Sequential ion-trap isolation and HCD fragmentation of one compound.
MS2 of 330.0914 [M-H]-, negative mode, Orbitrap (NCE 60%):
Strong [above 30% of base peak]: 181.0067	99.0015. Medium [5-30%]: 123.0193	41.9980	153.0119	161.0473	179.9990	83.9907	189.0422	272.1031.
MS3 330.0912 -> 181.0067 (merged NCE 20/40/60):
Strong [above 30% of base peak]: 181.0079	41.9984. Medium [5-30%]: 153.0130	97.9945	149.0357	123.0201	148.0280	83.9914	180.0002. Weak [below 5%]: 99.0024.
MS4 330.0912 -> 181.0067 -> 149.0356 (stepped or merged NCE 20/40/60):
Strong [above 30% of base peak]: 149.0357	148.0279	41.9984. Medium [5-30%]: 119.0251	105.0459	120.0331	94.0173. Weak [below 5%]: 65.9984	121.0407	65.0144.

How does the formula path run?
C16H16N3O3S- -(C9H11NO)-> C7H5N2O2S- -(S)-> C7H5N2O2-
formula	C16H17N3O3S
smiles	CCOc1ccc(N2CC(C(=O)Nc3nccs3)CC2=O)cc1
name	1-(4-ethoxyphenyl)-5-oxo-N-(1,3-thiazol-2-yl)pyrrolidine-3-carboxamide
